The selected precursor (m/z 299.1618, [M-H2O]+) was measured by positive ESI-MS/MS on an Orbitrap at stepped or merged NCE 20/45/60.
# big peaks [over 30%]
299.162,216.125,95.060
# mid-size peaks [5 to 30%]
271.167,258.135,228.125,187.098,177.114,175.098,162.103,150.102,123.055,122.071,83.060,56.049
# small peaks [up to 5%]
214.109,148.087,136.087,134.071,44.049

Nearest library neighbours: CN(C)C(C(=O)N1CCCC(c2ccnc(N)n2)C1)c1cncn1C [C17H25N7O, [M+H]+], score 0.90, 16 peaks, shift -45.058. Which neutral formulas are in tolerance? C12H24ClN7O (-0.5 ppm), C17H26ClF2N (+2.3 ppm), C17H23N3O3 (-3.2 ppm), C15H22F3N3O (+4.5 ppm); 12 CHNOPSFCl formulas within 5 ppm. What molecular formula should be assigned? C17H23N3O3. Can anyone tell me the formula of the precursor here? C17H21N3O2+. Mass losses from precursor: CO (carbon monoxide) to 271.167. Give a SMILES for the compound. N(Cc1cc(C)cc(OC)c1)C(=O)NC1CC(=O)N(C2CC2)C1.
